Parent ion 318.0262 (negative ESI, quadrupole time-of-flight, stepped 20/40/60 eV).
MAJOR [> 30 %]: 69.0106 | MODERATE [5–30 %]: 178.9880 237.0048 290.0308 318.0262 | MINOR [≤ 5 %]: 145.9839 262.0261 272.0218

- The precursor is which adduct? [M-H]-
- Formula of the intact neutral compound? C12H9ClF3N3O2
- Resolved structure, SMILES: CC(NC(=O)c1cc(Cl)cc(C(F)(F)F)c1)c1ncon1
